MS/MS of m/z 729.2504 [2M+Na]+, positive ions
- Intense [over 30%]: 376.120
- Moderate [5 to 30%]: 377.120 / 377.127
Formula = C18H19N5OS
Precursor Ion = C36H38N10NaO2S2+
Instrument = Bruker timsTOF Pro 2
Collision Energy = 60 eV
Ccs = 274.4
